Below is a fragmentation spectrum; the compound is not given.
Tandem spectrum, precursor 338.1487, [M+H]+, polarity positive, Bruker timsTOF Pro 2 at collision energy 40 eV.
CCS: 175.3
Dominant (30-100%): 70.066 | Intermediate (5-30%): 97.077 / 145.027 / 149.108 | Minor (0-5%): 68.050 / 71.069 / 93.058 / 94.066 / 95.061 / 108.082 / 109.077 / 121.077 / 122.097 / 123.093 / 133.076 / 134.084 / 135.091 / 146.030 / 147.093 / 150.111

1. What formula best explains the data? C17H18F3N3O
2. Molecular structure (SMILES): Cc1n[nH]c(C)c1C1CCCN1C(=O)Cc1cc(F)c(F)cc1F
